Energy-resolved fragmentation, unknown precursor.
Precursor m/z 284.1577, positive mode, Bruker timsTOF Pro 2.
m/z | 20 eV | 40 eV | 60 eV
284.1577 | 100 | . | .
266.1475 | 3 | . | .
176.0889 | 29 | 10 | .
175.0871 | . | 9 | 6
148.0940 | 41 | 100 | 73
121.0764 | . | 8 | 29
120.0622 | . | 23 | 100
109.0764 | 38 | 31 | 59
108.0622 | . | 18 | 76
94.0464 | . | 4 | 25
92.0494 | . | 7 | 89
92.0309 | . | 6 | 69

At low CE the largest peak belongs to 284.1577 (C14H20F2N3O+); by high CE, 120.0622 (C5H8F2N+) is largest.
- What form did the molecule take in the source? [M+H]+
- Which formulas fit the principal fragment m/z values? 176.0889 C8H12F2NO+; 148.0940 C7H12F2N+; 121.0764 C7H9N2+; 120.0622 C5H8F2N+; 109.0764 C6H9N2+; 108.0622 C4H8F2N+; 94.0464 C3H6F2N+; 92.0494 C6H6N+
- Which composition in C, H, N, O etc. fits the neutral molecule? C14H19F2N3O
- Annotated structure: Cc1ccc(NC(=O)C2CCCN(CC(F)F)C2)nc1
